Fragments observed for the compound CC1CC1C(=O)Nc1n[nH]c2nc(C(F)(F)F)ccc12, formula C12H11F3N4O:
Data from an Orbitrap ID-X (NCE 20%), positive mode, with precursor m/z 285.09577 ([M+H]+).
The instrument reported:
55.05422 7
83.04909 100
203.05406 65
285.09641 6
